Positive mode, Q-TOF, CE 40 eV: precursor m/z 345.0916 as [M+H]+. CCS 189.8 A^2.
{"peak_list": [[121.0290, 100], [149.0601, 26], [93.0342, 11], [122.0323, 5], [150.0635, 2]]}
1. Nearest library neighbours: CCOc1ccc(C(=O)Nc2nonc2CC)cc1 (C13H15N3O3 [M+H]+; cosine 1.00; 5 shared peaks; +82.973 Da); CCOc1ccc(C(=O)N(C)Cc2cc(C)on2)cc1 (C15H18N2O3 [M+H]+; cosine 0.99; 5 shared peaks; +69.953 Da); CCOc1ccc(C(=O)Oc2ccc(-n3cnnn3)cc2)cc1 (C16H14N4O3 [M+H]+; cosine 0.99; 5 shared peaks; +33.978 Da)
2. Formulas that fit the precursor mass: C17H16N2O4S (+3.6 ppm), C16H19Cl2FN2O (-4.4 ppm), C12H21ClO9 (-9.0 ppm); 103 CHNOPSFCl formulas within 10 ppm
3. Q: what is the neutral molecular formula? C17H16N2O4S
4. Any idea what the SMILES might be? S(C)(=O)(=O)c1ccc(-c2noc(-c3ccc(OCC)cc3)n2)cc1
